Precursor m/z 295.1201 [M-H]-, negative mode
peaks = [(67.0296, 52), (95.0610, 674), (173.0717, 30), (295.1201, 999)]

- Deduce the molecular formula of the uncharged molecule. C16H16N4O2
- MS2 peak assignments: 173.0717 C10H9N2O-; 95.0610 C5H7N2-; 67.0296 C3H3N2-
- Canonical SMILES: CCn1cc(C(=O)Nc2cc(-c3ncco3)ccc2C)cn1
- MS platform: Orbitrap ID-X
- CE: NCE 20
